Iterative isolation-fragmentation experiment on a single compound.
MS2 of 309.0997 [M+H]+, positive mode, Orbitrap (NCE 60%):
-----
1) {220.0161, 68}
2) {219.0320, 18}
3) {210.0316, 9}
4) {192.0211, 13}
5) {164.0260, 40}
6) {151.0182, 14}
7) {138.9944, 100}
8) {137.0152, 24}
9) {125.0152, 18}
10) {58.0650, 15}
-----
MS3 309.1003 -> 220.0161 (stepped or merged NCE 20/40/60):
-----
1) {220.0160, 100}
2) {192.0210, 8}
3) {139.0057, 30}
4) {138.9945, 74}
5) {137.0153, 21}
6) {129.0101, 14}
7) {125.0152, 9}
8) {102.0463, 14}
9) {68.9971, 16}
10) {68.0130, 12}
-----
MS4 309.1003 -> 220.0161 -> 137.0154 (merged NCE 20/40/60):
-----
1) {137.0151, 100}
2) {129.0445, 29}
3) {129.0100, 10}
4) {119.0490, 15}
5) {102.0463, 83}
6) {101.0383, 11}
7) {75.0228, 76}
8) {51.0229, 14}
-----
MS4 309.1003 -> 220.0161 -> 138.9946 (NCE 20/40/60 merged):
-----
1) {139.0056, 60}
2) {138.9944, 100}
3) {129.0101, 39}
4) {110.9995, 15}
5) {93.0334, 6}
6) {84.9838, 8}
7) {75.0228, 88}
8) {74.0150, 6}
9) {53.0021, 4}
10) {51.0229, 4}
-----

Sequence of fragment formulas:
C15H18ClN2O3+ -(C4H11NO)-> C11H7ClNO2+
Question: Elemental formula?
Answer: C15H17ClN2O3
Question: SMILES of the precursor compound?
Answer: COCCCNC(=O)Cc1cc(-c2ccc(Cl)cc2)on1
